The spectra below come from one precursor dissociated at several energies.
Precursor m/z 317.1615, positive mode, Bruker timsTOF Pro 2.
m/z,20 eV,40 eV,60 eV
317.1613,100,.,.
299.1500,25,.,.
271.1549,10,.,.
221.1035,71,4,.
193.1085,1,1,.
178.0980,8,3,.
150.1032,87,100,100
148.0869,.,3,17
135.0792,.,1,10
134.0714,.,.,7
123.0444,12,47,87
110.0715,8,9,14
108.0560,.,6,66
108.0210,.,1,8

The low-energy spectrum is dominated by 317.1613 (C16H21N4O3+), the high-energy spectrum by 150.1032 (C8H12N3+).
{"adduct": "[M+H]+", "formula": "C16H20N4O3", "smiles": "CCc1ccc(C(=O)NC2CCCN(c3ccn(C)n3)C2=O)o1"}
